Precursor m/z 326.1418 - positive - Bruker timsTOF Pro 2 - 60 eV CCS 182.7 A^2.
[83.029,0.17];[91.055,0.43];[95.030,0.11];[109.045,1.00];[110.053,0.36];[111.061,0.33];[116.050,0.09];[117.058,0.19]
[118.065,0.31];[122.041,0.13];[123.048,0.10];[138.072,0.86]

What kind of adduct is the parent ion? [M+H]+. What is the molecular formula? C17H16FN5O. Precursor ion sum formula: C17H17FN5O+. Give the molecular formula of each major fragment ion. 138.072 C8H9FN+; 122.041 C7H5FN+; 118.065 C8H8N+; 111.061 C7H8F+; 110.053 C7H7F+; 109.045 C7H6F+; 95.030 C6H4F+; 91.055 C7H7+. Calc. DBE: 12. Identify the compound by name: N-(3-fluoro-4-methylphenyl)-2-[5-(2-methylphenyl)-2H-1,2,3,4-tetrazol-2-yl]acetamide. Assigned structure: Cc1ccc(NC(=O)Cn2nnc(-c3ccccc3C)n2)cc1F.
